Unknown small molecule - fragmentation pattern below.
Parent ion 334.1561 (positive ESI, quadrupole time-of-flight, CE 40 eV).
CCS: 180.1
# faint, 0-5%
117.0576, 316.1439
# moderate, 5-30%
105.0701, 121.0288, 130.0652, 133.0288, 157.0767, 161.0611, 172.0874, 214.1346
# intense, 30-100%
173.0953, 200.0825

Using [M+H]+, the arithmetic 334.1561 - 1.0073 gives 333.1488 Da for M.
formula_candidates=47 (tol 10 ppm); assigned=C20H19N3O2; error=+3.3 ppm; rdbe=13
Top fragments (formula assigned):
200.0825 C11H10N3O+, loss of C9H10O
172.0874 C10H10N3+, loss of C10H10O2
157.0767 C10H9N2+, loss of C10H11NO2
121.0288 C7H5O2+, loss of C13H15N3
105.0701 C8H9+, loss of C12H11N3O2
Substructures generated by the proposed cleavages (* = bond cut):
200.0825 *C(=O)Nc1nn(-c2ccccc2)cc1C
172.0874 *Nc1nn(-c2ccccc2)cc1C
157.0767 *c1nn(-c2ccccc2)cc1C
121.0288 *Oc1ccccc1C(*)=O
The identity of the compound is n1c(NC(=O)c2ccccc2OCC=C)c(C)cn1-c1ccccc1, formula C20H19N3O2.
